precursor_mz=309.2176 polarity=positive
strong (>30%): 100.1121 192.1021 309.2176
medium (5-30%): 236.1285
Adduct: [M+H]+
Neutral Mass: 308.2100
Formula: C17H28N2O3
Fragments: 236.1285 C13H18NO3+, 192.1021 C11H14NO2+, 100.1121 C6H14N+
Neutral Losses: C4H11N (diethylamine) to 236.1285
Groups: ester, tertiary amine, aniline nitrogen, benzene ring
Smiles: O=C(OCCN(CC)CC)c1ccc(N)c(OCCCC)c1
Name: Oxybuprocaine
Instrument: Orbitrap ID-X
Collision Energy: NCE 20
